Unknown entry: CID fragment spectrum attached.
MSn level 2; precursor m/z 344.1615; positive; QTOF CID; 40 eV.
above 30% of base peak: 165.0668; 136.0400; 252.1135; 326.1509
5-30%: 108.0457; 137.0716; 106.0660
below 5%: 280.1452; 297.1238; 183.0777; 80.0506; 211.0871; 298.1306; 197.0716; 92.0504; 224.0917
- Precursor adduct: [M+H]+
- Enter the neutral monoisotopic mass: 343.1532
- Interpreted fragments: 326.1509 C18H20N3O3+; 252.1135 C15H14N3O+; 165.0668 C8H9N2O2+; 136.0400 C7H6NO2+; 108.0457 C6H6NO+
- Suggest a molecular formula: C18H21N3O4
- Calc. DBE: 10
- Detected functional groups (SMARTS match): carboxylic acid; amide; benzene ring
- Top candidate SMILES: Cc1nn(C)c(=O)c(C(=O)Nc2ccc(CC(C)C(=O)O)cc2)c1C
